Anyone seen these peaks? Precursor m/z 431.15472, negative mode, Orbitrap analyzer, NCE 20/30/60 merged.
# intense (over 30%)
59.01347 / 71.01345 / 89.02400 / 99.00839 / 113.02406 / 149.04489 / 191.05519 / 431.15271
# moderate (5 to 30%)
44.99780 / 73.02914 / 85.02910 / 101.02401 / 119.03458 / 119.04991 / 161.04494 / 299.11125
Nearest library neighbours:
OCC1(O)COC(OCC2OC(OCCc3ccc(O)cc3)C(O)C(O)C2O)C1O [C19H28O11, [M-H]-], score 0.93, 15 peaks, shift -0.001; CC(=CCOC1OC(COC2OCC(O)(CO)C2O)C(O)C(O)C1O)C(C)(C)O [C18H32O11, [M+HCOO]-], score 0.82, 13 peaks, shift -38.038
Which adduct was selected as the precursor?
[M-H]-
Deduce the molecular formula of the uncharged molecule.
C19H28O11
What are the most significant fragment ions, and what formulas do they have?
191.05519 C7H11O6-, 99.00839 C4H3O3-, 89.02400 C3H5O3-, 71.01345 C3H3O2-, 59.01347 C2H3O2-
npclassifier:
Shikimates and Phenylpropanoids / Phenylethanoids (C6-C2) / Phenylethanoids
Identify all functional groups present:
phenol; alcohol; glycoside; benzene ring
Connectivity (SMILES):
c1(CCOC2OC(CO)C(O)C(O)C2OC2OCC(O)(CO)C2O)ccc(O)cc1
Identify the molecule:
Darendoside A
Source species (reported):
Scutellaria orientalis, Ajuga decumbens
